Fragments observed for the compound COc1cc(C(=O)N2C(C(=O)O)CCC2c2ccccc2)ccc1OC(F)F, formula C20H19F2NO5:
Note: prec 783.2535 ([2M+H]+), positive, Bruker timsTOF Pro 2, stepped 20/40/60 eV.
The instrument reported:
strong (>30%): 201.0362 [C9H7F2O3+] 392.1306 [C20H20F2NO5+]
medium (5-30%): 146.0973
Collision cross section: 260.1
